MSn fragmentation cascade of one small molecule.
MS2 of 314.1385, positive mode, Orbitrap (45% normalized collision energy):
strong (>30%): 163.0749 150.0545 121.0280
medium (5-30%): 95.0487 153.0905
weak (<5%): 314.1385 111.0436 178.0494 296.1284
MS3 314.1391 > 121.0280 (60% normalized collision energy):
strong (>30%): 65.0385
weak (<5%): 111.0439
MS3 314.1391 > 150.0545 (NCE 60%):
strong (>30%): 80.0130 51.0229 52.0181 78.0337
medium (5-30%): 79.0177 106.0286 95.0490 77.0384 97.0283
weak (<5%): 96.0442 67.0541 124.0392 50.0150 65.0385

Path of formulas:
C18H20NO4+ -(C11H15NO2)-> C7H5O2+
C18H20NO4+ -(C10H12O2)-> C8H8NO2+
Question: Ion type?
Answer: [M+H]+
Question: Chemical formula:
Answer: C18H19NO4
Question: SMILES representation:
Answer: CCCOc1cccc(C(=O)Nc2ccc3c(c2)OCCO3)c1
Question: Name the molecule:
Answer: N-(2,3-dihydro-1,4-benzodioxin-6-yl)-3-propoxybenzamide
